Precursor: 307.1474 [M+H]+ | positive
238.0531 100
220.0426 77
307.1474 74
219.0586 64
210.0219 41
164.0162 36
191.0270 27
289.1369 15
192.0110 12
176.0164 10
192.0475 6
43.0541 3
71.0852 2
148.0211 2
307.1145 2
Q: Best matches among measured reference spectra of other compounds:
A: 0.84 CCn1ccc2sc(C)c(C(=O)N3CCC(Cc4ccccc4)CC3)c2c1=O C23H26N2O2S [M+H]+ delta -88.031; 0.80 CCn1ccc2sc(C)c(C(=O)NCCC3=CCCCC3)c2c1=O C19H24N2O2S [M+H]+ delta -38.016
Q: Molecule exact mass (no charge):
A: 306.1402
Q: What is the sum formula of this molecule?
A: C16H22N2O2S
Q: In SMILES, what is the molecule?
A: n1(CC)ccc2sc(C)c(C(=O)NCCC(C)C)c2c1=O
Q: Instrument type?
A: Orbitrap ID-X
Q: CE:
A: NCE 20/30/60 merged
